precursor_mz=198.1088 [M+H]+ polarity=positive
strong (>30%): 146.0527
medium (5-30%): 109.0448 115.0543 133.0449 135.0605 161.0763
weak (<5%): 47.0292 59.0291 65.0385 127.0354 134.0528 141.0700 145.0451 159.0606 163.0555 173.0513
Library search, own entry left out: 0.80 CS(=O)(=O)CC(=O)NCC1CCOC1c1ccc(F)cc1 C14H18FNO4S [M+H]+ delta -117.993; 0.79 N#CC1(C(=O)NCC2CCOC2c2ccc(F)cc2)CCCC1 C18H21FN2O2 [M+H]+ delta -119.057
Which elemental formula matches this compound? C11H13F2N
Q: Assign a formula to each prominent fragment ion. 161.0763 C11H10F+, 146.0527 C10H7F+, 109.0448 C7H6F+, 65.0385 C5H5+
Can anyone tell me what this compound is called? Mofegiline
Annotation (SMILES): C(=CF)(CN)CCc1ccc(F)cc1
Which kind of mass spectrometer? Orbitrap ID-X
Which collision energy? NCE 60%
